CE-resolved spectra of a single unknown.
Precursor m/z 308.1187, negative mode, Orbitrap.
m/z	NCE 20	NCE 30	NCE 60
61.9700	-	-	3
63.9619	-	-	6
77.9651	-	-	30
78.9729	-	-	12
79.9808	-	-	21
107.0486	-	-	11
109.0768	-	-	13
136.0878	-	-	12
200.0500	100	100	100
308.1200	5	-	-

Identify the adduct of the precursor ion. [M-H]-
Top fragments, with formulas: 200.0500 C7H10N3O2S-; 109.0768 C6H9N2-; 107.0486 C5H5N3-; 79.9808 H2NO2S-; 78.9729 HNO2S-; 77.9651 NO2S-
Neutral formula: C13H19N5O2S
Putative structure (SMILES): CCc1cc(CNS(=O)(=O)c2cn3c(n2)CCCC3)[nH]n1
